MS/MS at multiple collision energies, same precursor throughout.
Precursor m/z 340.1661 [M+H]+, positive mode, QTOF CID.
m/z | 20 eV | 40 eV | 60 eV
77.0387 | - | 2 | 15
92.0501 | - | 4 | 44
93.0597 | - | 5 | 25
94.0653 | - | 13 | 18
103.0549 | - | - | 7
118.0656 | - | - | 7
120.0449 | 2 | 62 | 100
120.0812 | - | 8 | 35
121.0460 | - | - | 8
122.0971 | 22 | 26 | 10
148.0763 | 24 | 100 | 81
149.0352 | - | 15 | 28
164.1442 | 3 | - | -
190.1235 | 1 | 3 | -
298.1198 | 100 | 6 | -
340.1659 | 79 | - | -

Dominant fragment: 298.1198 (C16H16N3O3+) at low energy, 120.0449 (C7H6NO+) at high energy.
What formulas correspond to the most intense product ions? 298.1198 C16H16N3O3+, 149.0352 C7H5N2O2+, 148.0763 C9H10NO+, 122.0971 C8H12N+, 120.0812 C8H10N+, 120.0449 C7H6NO+, 94.0653 C6H8N+, 93.0597 C6H7N+. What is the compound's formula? C19H21N3O3. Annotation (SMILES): CCN(c1ccc(C(=O)Nc2ccc3oc(=O)[nH]c3c2)cc1)C(C)C. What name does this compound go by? 4-[ethyl(propan-2-yl)amino]-N-(2-oxo-2,3-dihydro-1,3-benzoxazol-5-yl)benzamide.
